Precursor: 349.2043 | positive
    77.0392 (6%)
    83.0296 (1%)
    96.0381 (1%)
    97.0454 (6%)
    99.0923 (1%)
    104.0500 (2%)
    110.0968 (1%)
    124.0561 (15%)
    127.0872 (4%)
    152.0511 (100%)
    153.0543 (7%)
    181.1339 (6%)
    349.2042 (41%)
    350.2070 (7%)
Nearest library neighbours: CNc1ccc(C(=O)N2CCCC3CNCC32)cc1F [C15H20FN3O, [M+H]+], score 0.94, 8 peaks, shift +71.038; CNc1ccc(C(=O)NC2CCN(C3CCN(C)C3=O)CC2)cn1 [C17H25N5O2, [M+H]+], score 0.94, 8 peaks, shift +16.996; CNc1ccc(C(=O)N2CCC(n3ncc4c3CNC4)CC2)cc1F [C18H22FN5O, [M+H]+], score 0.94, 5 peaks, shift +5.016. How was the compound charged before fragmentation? [M+H]+. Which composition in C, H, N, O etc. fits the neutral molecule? C18H25FN4O2. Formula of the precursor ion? C18H26FN4O2+. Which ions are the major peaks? 181.1339 C10H17N2O+; 152.0511 C8H7FNO+; 127.0872 C6H11N2O+; 124.0561 C7H7FN+; 97.0454 C6H6F+. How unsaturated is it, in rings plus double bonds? 8. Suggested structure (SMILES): CNc1ccc(C(=O)NC2CCN(C3CCN(C)C3=O)CC2)cc1F. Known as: 3-fluoro-N-[1-(1-methyl-2-oxopyrrolidin-3-yl)piperidin-4-yl]-4-(methylamino)benzamide. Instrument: Bruker timsTOF Pro 2. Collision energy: stepped 20/40/60 eV. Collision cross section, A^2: 186.9.
